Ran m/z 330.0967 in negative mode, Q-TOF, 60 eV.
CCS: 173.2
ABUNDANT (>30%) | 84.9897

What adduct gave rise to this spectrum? [M-H]-
What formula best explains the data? C15H16F3NO4
MS2 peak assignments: 84.9897 CF3O-
Q: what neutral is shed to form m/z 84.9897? C14H15NO3
Molecular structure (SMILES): CC(C(=O)O)N(C)C(=O)C1CC1c1ccccc1OC(F)(F)F
